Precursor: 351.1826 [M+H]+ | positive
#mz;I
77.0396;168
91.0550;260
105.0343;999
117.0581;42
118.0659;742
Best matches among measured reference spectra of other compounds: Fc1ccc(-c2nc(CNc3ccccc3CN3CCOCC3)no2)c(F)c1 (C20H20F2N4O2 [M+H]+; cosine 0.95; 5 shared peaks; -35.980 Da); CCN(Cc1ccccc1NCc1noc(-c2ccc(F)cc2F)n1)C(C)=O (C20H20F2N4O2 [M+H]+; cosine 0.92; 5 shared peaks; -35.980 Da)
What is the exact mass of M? 350.1743
Give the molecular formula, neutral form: C20H22N4O2
Peak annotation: 118.0659 C8H8N+, 91.0550 C7H7+, 77.0396 C6H5+
Class-specific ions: 91.0550 = benzyl/tropylium; 77.0396 = phenyl
functional_groups: tertiary amine; aniline nitrogen; benzene ring; morpholine
Structure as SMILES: c1ccc(-c2nc(CNc3ccccc3CN3CCOCC3)no2)cc1
Instrument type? Bruker timsTOF Pro 2
Which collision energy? 40 eV
Collision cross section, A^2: 183.7
